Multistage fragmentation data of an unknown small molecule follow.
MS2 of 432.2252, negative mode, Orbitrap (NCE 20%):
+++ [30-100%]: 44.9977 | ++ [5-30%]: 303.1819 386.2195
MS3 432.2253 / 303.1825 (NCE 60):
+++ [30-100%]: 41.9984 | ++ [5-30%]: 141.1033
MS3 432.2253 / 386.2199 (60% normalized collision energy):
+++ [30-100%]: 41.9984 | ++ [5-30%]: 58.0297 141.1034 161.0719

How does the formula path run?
C21H30N5O5-, minus C5H7NO3 gives C16H23N4O2-
C21H30N5O5-, minus CH2O2 gives C20H28N5O3-
{"adduct": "[M+HCOO]-", "formula": "C20H29N5O3", "smiles": "C(N)(=O)CC1CCCN(C(=O)C2CCC(=O)N(C3CC3)C2c2cncn2C)C1"}
